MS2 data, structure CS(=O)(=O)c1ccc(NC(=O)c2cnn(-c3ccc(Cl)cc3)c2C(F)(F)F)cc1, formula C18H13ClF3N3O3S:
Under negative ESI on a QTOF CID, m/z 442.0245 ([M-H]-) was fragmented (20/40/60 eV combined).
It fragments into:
245.0106 | 999
175.0070 | 749
442.0250 | 645
217.9993 | 234
126.0119 | 115
196.0081 | 43
139.0306 | 29
